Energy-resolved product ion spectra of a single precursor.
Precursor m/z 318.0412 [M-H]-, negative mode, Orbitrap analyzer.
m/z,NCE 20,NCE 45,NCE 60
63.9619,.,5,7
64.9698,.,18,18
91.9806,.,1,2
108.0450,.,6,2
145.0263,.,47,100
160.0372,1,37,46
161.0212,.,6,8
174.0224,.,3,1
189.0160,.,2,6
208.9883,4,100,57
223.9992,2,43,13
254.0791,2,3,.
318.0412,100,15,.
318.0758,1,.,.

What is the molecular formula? C13H12F3NO3S. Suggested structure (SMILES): c1cc(C(F)(F)F)cc(S(=O)(=O)NCCc2ccoc2)c1.
